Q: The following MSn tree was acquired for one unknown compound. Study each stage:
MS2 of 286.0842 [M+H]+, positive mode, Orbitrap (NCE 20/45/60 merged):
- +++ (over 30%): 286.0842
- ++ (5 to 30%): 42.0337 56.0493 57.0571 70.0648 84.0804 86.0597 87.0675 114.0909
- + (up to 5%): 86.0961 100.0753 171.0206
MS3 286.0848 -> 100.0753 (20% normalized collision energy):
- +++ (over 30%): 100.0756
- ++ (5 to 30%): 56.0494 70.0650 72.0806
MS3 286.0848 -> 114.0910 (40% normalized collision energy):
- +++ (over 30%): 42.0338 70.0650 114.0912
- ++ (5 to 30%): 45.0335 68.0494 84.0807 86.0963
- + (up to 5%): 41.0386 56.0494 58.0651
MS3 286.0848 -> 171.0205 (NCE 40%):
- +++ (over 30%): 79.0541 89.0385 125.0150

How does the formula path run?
C13H17ClNO4+ -(C8H7ClO3)-> C5H10NO+
C13H17ClNO4+ -(C7H5ClO3)-> C6H12NO+
C13H17ClNO4+ -(C5H9NO2)-> C8H8ClO2+
Formula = C13H16ClNO4
Smiles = O=C(O)c1ccc(OCCN2CCOCC2)c(Cl)c1
